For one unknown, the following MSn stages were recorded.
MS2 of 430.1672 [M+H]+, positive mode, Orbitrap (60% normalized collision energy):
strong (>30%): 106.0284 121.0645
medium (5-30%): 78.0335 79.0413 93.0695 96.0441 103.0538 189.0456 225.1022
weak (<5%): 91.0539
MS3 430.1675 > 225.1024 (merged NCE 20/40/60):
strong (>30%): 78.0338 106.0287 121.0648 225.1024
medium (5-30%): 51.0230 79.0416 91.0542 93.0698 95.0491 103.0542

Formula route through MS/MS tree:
C24H21FN5O2+ -(C10H8FN3O)-> C14H13N2O+
Question: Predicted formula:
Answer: C24H20FN5O2
Question: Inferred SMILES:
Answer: c1cc(NC(=O)c2ccncc2)ccc1C(C)NC(=O)c1cn[nH]c1-c1ccccc1F
